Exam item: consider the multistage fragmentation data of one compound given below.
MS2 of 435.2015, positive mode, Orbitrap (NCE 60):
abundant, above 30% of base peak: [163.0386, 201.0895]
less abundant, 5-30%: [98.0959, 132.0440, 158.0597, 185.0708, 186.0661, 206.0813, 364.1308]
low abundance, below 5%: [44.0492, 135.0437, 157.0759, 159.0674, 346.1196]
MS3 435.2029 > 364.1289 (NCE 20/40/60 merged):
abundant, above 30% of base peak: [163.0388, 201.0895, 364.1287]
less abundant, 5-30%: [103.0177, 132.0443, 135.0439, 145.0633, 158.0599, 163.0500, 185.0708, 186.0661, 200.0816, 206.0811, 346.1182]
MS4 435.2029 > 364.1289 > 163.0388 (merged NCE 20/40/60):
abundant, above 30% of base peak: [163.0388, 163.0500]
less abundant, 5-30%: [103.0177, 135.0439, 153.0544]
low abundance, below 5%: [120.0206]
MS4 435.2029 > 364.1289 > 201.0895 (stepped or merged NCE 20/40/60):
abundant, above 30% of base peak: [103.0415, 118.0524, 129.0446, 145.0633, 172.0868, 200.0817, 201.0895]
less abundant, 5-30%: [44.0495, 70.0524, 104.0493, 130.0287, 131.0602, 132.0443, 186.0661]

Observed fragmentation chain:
C24H27N4O4+ -(C4H9N)-> C20H18N3O4+ -(C11H11N3O)-> C9H7O3+
C24H27N4O4+ -(C4H9N)-> C20H18N3O4+ -(C9H7O3)-> C11H11N3O+
1. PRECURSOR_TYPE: [M+H]+
2. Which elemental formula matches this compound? C24H26N4O4
3. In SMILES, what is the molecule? COC(=O)c1ccc(C(=O)NCc2nn(CCN3CCCC3)c(=O)c3ccccc23)cc1
